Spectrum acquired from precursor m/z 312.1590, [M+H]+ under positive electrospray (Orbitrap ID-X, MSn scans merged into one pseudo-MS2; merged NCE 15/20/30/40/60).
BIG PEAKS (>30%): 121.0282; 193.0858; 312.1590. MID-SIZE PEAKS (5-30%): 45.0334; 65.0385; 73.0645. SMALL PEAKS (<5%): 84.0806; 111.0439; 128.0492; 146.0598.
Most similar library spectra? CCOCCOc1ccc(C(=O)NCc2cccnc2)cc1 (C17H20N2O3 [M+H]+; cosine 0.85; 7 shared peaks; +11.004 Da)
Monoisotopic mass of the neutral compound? 311.1521
Formula: C19H21NO3
Annotation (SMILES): c1cc(C(=O)N2CCc3ccccc32)ccc1OCCOCC
